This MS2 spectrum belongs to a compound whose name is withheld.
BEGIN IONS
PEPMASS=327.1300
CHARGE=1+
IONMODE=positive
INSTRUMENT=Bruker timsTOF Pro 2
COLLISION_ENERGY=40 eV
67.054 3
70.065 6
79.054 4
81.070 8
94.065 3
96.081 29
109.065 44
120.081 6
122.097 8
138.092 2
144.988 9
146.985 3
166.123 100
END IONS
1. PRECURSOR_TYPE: [M+H]+
2. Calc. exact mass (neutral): 326.1220
3. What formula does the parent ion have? C16H24ClN2OS+
4. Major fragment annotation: 166.123 C10H16NO+; 144.988 C6H6ClS+; 122.097 C8H12N+; 120.081 C8H10N+; 109.065 C7H9O+; 96.081 C6H10N+; 81.070 C6H9+; 70.065 C4H8N+
5. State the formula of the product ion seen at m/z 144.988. C6H6ClS+
6. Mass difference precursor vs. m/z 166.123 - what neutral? C6H8ClNS
7. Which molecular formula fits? C16H23ClN2OS
8. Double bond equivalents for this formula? 6
9. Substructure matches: amide, tertiary amine, piperidine, thiophene, aryl chloride
10. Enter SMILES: CN1CCC(C2(C(=O)NCCc3ccc(Cl)s3)CC2)CC1
